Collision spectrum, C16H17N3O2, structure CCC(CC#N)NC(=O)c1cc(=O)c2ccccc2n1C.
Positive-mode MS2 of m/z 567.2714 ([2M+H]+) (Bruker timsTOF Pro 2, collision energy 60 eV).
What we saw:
158.063 (5) | 160.076 (12) C10H10NO+ | 171.057 (5) C10H7N2O+ | 203.082 (11) C11H11N2O2+ | 243.112 (14) C14H15N2O2+ | 284.140 (100) C16H18N3O2+
